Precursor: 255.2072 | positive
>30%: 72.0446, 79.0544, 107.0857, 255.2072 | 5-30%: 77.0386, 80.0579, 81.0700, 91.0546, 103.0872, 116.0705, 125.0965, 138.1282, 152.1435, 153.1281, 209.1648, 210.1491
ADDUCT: [M+H]+
FORMULA: C14H26N2O2
PRECURSOR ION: C14H27N2O2+
SMILES: CCOC1CC(N(C)C(=O)N(C)C)C12CCCC2
INSTRUMENT: Bruker timsTOF Pro 2
COLLISION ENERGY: stepped 20/40/60 eV
CCS: 157.6
